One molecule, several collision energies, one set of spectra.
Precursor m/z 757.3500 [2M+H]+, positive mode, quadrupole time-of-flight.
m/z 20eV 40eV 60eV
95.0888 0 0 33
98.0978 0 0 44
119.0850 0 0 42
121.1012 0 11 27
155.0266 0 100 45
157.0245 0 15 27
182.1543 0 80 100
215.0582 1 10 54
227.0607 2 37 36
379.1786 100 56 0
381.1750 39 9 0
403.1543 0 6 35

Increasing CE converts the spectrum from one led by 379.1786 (C20H28ClN2O3+) to one led by 182.1543 (C11H20NO+).
Fragments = 379.1786 C20H28ClN2O3+; 215.0582 C9H12ClN2O2+; 182.1543 C11H20NO+; 155.0266 C8H8ClO+; 121.1012 C9H13+; 119.0850 C9H11+; 98.0978 C6H12N+
Formula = C20H27ClN2O3
Smiles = COc1cc(CNC(=O)N2CC3(CCC3)C2C2CCOCC2)ccc1Cl
Name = N-[(4-chloro-3-methoxyphenyl)methyl]-1-(oxan-4-yl)-2-azaspiro[3.3]heptane-2-carboxamide
